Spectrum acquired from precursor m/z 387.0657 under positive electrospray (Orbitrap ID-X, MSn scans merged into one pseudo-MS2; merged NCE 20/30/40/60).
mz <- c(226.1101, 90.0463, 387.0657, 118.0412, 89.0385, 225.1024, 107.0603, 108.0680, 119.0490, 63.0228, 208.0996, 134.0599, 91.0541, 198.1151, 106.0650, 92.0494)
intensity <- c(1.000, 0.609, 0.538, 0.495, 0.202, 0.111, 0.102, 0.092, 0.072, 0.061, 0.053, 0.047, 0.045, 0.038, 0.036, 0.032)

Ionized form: [M+H]+. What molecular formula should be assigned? C20H16Cl2N2O2. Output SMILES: O=C(NCc1ccccn1)c1ccc(COc2cc(Cl)ccc2Cl)cc1.
